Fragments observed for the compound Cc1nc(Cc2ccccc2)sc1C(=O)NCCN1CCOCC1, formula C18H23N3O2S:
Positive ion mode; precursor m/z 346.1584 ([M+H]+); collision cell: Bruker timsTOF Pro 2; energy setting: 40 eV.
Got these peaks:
91.055 5
114.092 2
148.034 2
188.053 29
216.048 69
259.090 100
Collision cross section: 189.9
